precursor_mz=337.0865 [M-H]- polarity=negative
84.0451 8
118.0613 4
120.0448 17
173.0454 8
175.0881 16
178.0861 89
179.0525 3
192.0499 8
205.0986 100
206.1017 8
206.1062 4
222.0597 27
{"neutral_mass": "338.0936", "candidate_formulas": "C15H18N2O5S (+0.4 ppm), C14H24FO2PS2 (-0.5 ppm), C15H15F5O3 (-1.1 ppm), C15H16ClFN4O2 (-2.4 ppm), C11H18N2O10 (-7.0 ppm); 95 CHNOPSFCl formulas within 10 ppm", "formula": "C15H18N2O5S", "groups": "carboxylic acid, amide, methoxy, thioether, benzene ring", "smiles": "c1(OC)ccc(CNC(=O)C2CSCN2C(C)=O)cc1C(=O)O", "instrument": "Bruker timsTOF Pro 2", "collision_energy": "40 eV", "ccs": "197.0"}
